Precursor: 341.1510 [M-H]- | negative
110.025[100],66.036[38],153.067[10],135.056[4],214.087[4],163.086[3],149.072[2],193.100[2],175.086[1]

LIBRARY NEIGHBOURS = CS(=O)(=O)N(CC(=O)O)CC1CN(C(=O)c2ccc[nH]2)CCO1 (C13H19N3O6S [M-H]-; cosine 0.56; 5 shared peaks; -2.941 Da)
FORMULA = C19H22N2O4
FRAGMENTS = 153.067 C7H9N2O2-, 135.056 C7H7N2O-, 110.025 C5H4NO2-, 66.036 C4H4N-
SMILES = O=C(O)CC1CN(C(=O)c2cccn2CCc2ccccc2)CCO1
INSTRUMENT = Bruker timsTOF Pro 2
COLLISION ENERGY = 40 eV
CCS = 183.1
